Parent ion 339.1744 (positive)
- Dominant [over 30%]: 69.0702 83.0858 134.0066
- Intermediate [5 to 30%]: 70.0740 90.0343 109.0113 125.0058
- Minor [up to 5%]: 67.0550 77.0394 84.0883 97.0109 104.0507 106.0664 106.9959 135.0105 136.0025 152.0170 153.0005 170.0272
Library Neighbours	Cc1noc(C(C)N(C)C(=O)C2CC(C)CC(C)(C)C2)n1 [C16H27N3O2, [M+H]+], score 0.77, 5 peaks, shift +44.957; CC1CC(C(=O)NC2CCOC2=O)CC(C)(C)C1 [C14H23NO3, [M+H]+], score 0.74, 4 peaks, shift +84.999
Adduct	[M+H]+
Candidate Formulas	C12H21F3N6O2 (-2.0 ppm), C17H26N2O3S (+2.1 ppm), C15H23FN6S (-5.2 ppm), C13H26N2O8 (-5.3 ppm), C17H26F4S (-5.9 ppm); 44 CHNOPSFCl formulas within 10 ppm
Formula	C17H26N2O3S
Precursor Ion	C17H27N2O3S+
Rdbe	6
Smiles	CC1CCC(C)(C(=O)NCc2ccccc2S(N)(=O)=O)C1(C)C
Instrument	Bruker timsTOF Pro 2
Collision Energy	60 eV
Ccs	176.8
